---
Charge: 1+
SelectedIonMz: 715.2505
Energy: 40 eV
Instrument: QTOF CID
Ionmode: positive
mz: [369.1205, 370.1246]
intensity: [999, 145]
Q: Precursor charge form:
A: [2M+Na]+
Q: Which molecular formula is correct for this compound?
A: C16H18F4N2O2
Q: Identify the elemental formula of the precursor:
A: C32H36F8N4NaO4+
